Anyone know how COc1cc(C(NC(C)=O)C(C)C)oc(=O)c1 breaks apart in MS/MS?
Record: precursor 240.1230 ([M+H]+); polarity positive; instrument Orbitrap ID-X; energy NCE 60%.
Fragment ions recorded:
<mz>55.054 69.033 72.080 110.060 120.081 122.072 125.023 127.039</mz>
<i>265 917 572 577 346 344 762 1000</i>
<assignment>"C4H7+" "C4H5O+" "C4H10N+" "C6H8NO+" "C8H10N+" "C8H10O+" "C6H5O3+" "C6H7O3+"</assignment>
